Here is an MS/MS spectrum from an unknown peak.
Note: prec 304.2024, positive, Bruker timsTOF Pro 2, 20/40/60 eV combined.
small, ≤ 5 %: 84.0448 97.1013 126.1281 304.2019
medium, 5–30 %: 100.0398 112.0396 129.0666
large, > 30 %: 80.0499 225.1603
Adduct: [M+H]+
Formula: C17H25N3O2
Rdbe: 7
Smiles: N(Cc1ccc[nH]1)C(=O)C1CC(=O)N(C2CCCCCC2)C1
